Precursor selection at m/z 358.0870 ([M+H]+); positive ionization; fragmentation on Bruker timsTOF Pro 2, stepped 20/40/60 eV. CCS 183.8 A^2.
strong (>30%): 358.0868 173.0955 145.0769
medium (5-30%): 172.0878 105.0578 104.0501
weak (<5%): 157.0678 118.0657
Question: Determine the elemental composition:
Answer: C17H15N3O4S
Question: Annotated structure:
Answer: Cc1ccc(-n2cccn2)cc1NS(=O)(=O)c1ccc2c(c1)OCO2
